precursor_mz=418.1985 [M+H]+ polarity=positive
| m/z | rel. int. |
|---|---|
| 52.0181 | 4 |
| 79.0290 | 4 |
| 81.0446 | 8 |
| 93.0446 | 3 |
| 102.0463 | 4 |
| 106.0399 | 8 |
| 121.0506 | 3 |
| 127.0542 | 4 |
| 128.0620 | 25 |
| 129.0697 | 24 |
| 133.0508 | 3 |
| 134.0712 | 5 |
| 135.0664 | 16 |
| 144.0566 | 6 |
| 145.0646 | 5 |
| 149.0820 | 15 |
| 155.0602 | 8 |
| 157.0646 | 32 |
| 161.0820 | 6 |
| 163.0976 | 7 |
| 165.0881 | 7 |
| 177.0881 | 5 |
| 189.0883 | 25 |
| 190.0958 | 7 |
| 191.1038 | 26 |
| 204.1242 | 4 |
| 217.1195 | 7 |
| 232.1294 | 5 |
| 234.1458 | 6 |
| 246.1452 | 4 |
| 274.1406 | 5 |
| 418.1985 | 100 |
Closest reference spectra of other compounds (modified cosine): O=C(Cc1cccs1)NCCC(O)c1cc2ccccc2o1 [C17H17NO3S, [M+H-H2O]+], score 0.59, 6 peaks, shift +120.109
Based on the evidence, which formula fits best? C22H23N7O2
Structural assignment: CCn1nnc2c(N3CCN(C(=O)COc4ccc5ccccc5c4)CC3)ncnc21
Which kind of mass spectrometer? Orbitrap ID-X, MSn scans merged into one pseudo-MS2
Which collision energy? stepped or merged NCE 20/40/45/60
